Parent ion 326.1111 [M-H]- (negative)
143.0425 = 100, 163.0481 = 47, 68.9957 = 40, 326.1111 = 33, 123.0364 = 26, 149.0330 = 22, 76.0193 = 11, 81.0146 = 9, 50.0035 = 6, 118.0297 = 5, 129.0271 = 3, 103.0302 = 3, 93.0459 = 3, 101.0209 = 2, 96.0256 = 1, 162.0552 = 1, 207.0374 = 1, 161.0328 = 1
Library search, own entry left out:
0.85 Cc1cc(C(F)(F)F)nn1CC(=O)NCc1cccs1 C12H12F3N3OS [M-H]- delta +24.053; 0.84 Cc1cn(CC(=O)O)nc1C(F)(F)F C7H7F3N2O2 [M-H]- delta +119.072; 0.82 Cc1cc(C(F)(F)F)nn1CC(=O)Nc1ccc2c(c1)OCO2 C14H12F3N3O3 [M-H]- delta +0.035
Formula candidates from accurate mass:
C12H25NO5S2 (+2.9 ppm), C15H16F3N3O2 (-3.3 ppm), C14H22N3O2PS (+4.1 ppm); 27 CHNOPSFCl formulas within 5 ppm
So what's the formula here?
C15H16F3N3O2
Can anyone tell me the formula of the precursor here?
C15H15F3N3O2-
Formula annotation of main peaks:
163.0481 C6H6F3N2-; 143.0425 C6H5F2N2-; 68.9957 CF3-
Please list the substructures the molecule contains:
amide, methoxy, benzene ring, pyrazole, trifluoromethyl
Top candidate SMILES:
COc1ccc(CNC(=O)Cn2nc(C(F)(F)F)cc2C)cc1
Instrument:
Orbitrap ID-X, MSn scans merged into one pseudo-MS2
CE:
merged NCE 20/30/40/60
